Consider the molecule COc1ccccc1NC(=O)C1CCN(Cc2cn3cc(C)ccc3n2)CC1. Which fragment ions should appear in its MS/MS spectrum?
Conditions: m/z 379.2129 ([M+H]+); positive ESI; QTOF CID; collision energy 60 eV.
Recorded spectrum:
92.0499   9
119.0608   48
145.0768   100
